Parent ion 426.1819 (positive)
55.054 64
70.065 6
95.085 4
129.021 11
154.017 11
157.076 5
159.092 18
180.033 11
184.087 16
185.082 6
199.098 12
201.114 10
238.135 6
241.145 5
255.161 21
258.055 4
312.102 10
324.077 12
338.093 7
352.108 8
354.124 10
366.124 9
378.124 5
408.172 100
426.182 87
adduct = [M+H]+
formula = C21H24ClN7O
precursor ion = C21H25ClN7O+
groups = alcohol, pyridine, pyrimidine, aryl chloride
smiles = CC(C)(O)CNc1ncc(-c2ccnc(Nc3ccnc(Cl)c3)n2)c(CC2CC2)n1
name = Vps34-IN-1
instrument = Orbitrap ID-X
collision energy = NCE 20/30/45/60 merged
